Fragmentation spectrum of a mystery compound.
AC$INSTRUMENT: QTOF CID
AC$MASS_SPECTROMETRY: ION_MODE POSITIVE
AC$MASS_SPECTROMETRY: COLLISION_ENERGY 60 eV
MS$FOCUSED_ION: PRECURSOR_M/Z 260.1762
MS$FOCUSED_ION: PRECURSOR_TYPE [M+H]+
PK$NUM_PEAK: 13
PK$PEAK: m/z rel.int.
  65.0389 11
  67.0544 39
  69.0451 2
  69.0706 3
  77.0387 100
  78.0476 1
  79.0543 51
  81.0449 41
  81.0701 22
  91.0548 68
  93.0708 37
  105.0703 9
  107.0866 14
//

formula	C15H21N3O
smiles	O=C(Cn1cccn1)NC1CC2CC1C1CCCC21
name	2-(1H-pyrazol-1-yl)-N-{tricyclo[5.2.1.0,2,6]decan-8-yl}acetamide
